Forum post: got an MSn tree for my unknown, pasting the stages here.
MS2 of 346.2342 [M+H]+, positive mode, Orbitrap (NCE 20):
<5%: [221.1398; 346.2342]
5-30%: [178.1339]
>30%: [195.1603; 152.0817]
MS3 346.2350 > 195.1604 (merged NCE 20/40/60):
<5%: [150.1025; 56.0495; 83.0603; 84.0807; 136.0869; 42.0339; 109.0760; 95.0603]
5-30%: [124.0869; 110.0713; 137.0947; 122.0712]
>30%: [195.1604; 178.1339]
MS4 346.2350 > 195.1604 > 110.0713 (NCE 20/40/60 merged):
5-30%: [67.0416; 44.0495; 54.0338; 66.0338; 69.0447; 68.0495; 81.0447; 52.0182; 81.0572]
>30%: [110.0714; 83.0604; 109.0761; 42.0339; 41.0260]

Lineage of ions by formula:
C17H28N7O+ -(C7H9N3O)-> C10H19N4+ -(C5H11N)-> C5H8N3+
1. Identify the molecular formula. C17H27N7O
2. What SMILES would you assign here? CCCn1nccc1NC(=O)NC1CCCN(c2cc(C)nn2C)C1
